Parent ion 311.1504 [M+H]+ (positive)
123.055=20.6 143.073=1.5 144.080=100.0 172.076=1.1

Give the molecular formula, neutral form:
C17H18N4O2
Parent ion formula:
C17H19N4O2+
Which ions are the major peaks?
144.080 C10H10N+; 123.055 C6H7N2O+
Give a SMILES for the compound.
Cn1cc(CC(=O)NCCn2ncccc2=O)c2ccccc21
Instrument:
Orbitrap ID-X
Energy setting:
60% (normalized)
